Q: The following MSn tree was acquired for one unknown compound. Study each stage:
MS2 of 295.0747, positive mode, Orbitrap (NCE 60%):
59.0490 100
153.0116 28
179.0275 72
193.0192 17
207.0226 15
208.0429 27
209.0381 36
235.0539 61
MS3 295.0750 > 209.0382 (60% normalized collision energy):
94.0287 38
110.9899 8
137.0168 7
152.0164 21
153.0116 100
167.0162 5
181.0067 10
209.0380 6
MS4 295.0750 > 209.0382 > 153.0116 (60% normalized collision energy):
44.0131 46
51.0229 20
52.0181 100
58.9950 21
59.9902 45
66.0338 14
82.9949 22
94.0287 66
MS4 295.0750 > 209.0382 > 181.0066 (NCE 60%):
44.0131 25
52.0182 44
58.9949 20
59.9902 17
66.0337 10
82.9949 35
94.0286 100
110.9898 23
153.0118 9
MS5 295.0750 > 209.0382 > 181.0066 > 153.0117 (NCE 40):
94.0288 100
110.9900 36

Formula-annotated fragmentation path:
C13H15N2O4S+ -(C4H6O2)-> C9H9N2O2S+ -(C3H4O)-> C6H5N2OS+
C13H15N2O4S+ -(C4H6O2)-> C9H9N2O2S+ -(C2H4)-> C7H5N2O2S+ -(CO)-> C6H5N2OS+
Ion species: [M+H]+
Formula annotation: C13H14N2O4S
Connectivity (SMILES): COC(C)C(=O)Nc1nc2cc3c(cc2s1)OCCO3
